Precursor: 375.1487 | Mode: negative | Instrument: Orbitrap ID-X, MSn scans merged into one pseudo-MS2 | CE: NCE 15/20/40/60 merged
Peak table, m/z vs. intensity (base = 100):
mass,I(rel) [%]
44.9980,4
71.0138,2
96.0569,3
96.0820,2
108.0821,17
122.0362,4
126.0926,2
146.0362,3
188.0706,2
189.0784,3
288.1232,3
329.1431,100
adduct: [M+HCOO]-
formula: C14H20F2N4O3
smiles: Cn1ncc(NC(=O)N2CCOC(C3CCCO3)C2)c1C(F)F
